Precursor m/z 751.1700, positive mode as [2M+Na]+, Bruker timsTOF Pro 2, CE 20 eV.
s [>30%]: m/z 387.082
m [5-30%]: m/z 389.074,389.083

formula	C17H20N2O3S2
